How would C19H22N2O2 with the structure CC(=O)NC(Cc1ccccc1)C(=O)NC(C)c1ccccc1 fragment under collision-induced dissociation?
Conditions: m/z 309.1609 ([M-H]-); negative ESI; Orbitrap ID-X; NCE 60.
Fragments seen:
m/z: 58.0292 41.9980 118.0655 131.0495 40.0187 91.0546 250.1224 131.0371 147.0807 175.0871 146.0601
rel. int.: 100 47 20 15 8 5 3 3 3 2 2
